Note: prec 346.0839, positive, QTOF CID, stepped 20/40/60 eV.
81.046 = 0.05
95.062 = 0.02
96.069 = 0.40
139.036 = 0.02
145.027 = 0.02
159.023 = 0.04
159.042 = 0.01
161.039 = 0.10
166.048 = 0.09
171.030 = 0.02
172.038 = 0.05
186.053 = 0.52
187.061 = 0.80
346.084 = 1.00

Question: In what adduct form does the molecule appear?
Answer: [M+H]+
Question: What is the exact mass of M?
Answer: 345.0759
Question: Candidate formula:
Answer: C14H14F3N3O2S
Question: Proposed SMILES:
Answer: CCn1cc(S(=O)(=O)N2CCCc3cc(F)c(F)c(F)c32)cn1
